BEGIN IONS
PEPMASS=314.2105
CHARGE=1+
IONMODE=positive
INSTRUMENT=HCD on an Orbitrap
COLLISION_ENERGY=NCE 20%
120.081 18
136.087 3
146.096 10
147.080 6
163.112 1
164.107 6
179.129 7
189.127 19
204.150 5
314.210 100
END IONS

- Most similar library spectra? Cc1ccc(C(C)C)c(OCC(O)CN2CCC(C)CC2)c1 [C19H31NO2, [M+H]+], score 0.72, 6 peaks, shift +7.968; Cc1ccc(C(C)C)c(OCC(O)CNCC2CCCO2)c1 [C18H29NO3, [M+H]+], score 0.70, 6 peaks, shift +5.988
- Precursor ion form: [M+H]+
- Calc. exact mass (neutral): 313.2042
- Formula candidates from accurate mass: C15H28ClN5 (-0.3 ppm), C10H25F2N7O2 (-1.8 ppm), C13H24FN7O (+1.9 ppm), C20H27NO2 (-3.1 ppm); 8 CHNOPSFCl formulas within 5 ppm
- Candidate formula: C20H27NO2
- Can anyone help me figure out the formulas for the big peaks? 189.127 C13H17O+, 164.107 C10H14NO+, 147.080 C10H11O+, 146.096 C10H12N+, 120.081 C8H10N+
- Key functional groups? alcohol, aniline nitrogen, benzene ring
- Annotated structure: c1cc(C)cc(OCC(O)CNc2ccc(C)cc2)c1C(C)C
